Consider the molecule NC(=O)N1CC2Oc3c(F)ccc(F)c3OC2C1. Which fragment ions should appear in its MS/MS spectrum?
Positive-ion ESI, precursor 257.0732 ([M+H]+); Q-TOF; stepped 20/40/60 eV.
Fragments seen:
over 30%: 214.0681 / 257.0740
5 to 30%: 68.0496 / 70.0652 / 96.0446 / 113.0712 / 157.0097 / 240.0465
